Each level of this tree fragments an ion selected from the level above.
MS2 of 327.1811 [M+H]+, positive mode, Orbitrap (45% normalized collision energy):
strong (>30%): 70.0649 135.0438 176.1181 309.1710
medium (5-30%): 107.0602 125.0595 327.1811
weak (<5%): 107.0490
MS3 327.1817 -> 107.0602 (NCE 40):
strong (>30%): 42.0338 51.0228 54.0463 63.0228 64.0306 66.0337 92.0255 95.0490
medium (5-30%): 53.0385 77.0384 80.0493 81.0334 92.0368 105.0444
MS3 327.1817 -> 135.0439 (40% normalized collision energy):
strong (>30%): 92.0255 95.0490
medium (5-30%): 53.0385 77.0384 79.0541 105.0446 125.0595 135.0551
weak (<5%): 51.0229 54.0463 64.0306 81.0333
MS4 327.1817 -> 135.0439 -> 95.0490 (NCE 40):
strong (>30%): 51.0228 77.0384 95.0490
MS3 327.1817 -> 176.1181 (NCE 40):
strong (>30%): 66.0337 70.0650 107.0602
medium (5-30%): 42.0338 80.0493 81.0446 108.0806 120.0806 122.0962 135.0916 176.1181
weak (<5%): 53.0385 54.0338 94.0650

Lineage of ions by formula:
C18H23N4O2+ -(C12H16N2O2)-> C6H7N2+
C18H23N4O2+ -(C10H16N4)-> C8H7O2+ -(C2O)-> C6H7O+
C18H23N4O2+ -(C8H9NO2)-> C10H14N3+
Question: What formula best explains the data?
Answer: C18H22N4O2
Question: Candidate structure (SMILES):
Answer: COc1cccc(C(=O)NCc2nc(C)cc(N3CCCC3)n2)c1
